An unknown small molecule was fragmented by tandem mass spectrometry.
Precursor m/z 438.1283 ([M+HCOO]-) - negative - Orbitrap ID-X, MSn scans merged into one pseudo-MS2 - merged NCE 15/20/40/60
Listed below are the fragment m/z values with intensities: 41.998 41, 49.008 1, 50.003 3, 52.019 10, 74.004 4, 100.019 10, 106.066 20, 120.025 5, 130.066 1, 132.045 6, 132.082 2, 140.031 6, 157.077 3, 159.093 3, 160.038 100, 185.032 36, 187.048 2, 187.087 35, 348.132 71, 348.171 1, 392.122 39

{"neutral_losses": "CH2O2 (formic acid from the adduct) to 392.122", "formula": "C19H18F3N3O3", "smiles": "Cc1ccc(N2CC(CNC(=O)Nc3ccccc3C(F)(F)F)OC2=O)cc1"}
